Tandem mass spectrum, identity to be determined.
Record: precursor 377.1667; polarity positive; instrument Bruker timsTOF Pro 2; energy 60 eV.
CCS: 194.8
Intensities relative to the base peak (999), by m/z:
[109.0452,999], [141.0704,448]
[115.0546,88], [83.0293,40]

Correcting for [M+H]+, the parent compound comes out at 377.1667 - 1.0073 = 376.1594 Da.
97 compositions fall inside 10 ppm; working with C23H21FN2O2 (+1.9 ppm; RDBE 14).
So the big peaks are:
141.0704 C11H9+, loss of C12H13FN2O2
115.0546 C9H7+, loss of C14H15FN2O2
109.0452 C7H6F+, loss of C16H16N2O2; fluorobenzyl
Substructure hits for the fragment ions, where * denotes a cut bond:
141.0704 *Cc1ccc2ccccc2c1
109.0452 *Cc1ccc(F)cc1
Annotation: O=C(Cc1ccc2ccccc2c1)NC1CCN(Cc2ccc(F)cc2)C1=O, C23H21FN2O2
